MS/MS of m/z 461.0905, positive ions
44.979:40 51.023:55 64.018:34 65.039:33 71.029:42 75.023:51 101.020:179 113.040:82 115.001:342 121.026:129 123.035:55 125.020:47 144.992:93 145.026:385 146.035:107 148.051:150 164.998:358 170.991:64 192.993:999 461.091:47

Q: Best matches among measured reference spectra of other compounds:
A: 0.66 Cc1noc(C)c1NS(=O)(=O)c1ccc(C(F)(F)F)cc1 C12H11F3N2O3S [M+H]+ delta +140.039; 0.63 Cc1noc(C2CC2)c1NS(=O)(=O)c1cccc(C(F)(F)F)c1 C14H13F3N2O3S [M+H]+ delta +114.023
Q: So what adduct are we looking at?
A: [M+H]+
Q: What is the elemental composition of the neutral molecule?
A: C21H15F3N4O3S
Q: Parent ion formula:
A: C21H16F3N4O3S+
Q: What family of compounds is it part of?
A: Benzenoids > Benzene and substituted derivatives > Trifluoromethylbenzenes
Q: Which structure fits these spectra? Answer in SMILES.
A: O=C(NCc1ccc(S(=O)(=O)c2cccc(C(F)(F)F)c2)cc1)c1cnc2[nH]ncc2c1
Q: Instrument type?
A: Orbitrap ID-X, MSn scans merged into one pseudo-MS2
Q: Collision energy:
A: merged NCE 20/40/45/60
